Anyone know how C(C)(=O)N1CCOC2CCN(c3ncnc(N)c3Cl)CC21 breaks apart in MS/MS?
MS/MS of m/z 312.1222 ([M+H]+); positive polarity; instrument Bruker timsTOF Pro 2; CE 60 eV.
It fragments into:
80.0496 / 20 (C5H6N+); 82.0653 / 26 (C5H8N+); 100.0759 / 46 (C5H10NO+); 100.9906 / 43; 126.0919 / 23 (C7H12NO+); 130.0164 / 13 (C4H5ClN3+); 144.0199 / 20; 145.0282 / 13; 146.0717 / 11; 147.0757 / 20; 157.0282 / 100; 169.0275 / 20 (C6H6ClN4+); 181.0285 / 11; 182.0436 / 21; 197.0586 / 13 (C8H10ClN4+); 200.0591 / 13; 209.0591 / 28 (C9H10ClN4+); 227.0697 / 23 (C9H12ClN4O+)
